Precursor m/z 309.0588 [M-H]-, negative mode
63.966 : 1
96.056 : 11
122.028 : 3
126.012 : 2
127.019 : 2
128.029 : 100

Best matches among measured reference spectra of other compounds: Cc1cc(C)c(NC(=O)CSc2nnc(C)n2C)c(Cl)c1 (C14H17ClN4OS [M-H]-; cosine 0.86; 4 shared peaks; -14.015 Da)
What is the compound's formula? C13H15ClN4OS
Q: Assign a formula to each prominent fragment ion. 128.029 C4H6N3S-; 96.056 C4H6N3-
Q: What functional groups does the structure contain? amide, thioether, benzene ring, aryl chloride
What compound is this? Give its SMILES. c1cc(NC(=O)CSc2nnc(C)n2C)c(Cl)cc1C
Instrument: Bruker timsTOF Pro 2
Which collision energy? 40 eV
Collision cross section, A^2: 170.3
